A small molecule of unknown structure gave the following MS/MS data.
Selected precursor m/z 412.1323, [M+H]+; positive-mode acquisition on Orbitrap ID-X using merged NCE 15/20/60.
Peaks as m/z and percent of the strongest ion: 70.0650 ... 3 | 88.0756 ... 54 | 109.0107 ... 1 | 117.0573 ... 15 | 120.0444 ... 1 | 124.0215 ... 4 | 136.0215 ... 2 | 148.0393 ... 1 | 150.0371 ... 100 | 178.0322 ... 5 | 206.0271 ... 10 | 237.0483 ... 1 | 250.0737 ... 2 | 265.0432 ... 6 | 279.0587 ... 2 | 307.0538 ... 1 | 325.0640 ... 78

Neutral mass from [M+H]+: 412.1323 - 1.0073 = 411.1250 Da.
Within 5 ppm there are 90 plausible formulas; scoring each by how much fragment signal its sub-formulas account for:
C21H21N3O4S -0.6 ppm, 100%
C12H23FN7O4PS -0.9 ppm, 99%
C15H22N7O3PS +1.9 ppm, 98%
Preferred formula C21H21N3O4S -- -0.6 ppm, RDBE 13, strongest fragment support.
With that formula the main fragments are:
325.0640 C17H13N2O3S+, loss of morpholine (C4H9NO)
265.0432 C15H9N2OS+, loss of C6H13NO3
206.0271 C10H8NO2S+, loss of C11H14N2O2
178.0322 C9H8NOS+, loss of C12H14N2O3
150.0371 C8H8NS+, loss of C13H14N2O4
124.0215 C6H6NS+, loss of C15H16N2O4
117.0573 C8H7N+, loss of C13H15N2O4S
88.0756 C4H10NO+, loss of C17H12N2O3S
Fragment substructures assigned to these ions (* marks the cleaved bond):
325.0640 *C(=O)c1ccccc1NC(=O)CN1C(=O)CSc2ccccc21
206.0271 *C(=O)CN1C(=O)CSc2ccccc21
178.0322 *CN1C(=O)CSc2ccccc21
88.0756 *N1CCOCC1
The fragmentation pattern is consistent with O=C(CN1C(=O)CSc2ccccc21)Nc1ccccc1C(=O)N1CCOCC1, formula C21H21N3O4S.
